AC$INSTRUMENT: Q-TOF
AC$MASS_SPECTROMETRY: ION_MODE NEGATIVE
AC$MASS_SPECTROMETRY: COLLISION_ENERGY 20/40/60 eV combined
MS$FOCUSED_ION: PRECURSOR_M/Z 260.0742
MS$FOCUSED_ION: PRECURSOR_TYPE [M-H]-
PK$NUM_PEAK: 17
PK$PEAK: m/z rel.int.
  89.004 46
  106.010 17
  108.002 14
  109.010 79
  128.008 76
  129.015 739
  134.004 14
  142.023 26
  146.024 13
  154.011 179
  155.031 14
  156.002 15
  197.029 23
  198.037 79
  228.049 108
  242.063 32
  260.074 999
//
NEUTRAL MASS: 261.0813
FORMULA: C11H13F2NO4
RDBE: 5
GROUPS: amide; phenol; alcohol; methoxy; benzene ring; aryl fluoride
SMILES: COCC(CO)NC(=O)c1ccc(O)c(F)c1F
